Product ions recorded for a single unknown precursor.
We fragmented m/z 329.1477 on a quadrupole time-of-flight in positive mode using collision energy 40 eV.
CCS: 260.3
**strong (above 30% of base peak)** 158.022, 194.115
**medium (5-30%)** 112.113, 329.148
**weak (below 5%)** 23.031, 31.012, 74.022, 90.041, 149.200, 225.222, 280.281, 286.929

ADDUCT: [M+Na]+
NEUTRAL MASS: 306.1580
PRECURSOR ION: C16H22N2NaO4+
FRAGMENTS: 194.115 C9H17NNaO2+; 158.022 C7H5NNaO2+; 112.113 C7H14N+
FORMULA: C16H22N2O4
RDBE: 7
GROUPS: ester; amide; pyridine; long alkyl chain
SMILES: Cc1ccc(C(=O)OCC(=O)N2CCCCCCC2)c(=O)[nH]1
NAME: 2-(azocan-1-yl)-2-oxoethyl 6-methyl-2-oxo-1,2-dihydropyridine-3-carboxylate
